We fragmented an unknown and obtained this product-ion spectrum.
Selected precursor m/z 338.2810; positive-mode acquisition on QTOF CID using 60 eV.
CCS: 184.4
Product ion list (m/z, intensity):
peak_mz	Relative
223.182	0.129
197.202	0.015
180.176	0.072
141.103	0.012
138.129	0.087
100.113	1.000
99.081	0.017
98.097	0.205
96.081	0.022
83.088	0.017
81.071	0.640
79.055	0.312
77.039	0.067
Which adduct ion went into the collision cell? [M+H]+
What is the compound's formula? C19H35N3O2
Please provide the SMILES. CC1CCN(C2CCC(NC(=O)NCC3(CCO)CC3)CC2)CC1
What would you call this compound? 3-{[1-(2-hydroxyethyl)cyclopropyl]methyl}-1-[4-(4-methylpiperidin-1-yl)cyclohexyl]urea
